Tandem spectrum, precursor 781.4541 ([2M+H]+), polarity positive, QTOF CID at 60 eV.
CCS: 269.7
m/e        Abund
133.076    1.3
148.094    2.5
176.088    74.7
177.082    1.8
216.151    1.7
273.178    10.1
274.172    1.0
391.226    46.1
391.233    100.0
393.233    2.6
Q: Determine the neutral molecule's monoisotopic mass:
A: 390.2231
Q: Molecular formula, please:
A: C21H28F2N4O
Q: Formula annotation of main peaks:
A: 273.178 C14H23F2N2O+, 176.088 C8H12F2NO+
Q: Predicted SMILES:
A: O=C(C1CCN(CC(F)F)CC1)N1CCCC(Cn2cnc3ccccc32)C1
